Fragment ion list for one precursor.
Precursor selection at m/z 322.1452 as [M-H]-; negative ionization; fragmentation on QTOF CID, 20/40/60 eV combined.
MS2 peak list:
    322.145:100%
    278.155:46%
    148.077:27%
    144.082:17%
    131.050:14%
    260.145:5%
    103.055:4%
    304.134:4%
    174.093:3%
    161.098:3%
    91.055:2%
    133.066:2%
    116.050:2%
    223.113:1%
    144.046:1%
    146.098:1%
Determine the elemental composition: C20H21NO3. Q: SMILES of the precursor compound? CCC1c2ccccc2CN1C(=O)CCc1ccccc1C(=O)O. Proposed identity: 2-[3-(1-ethyl-2,3-dihydro-1H-isoindol-2-yl)-3-oxopropyl]benzoic acid.
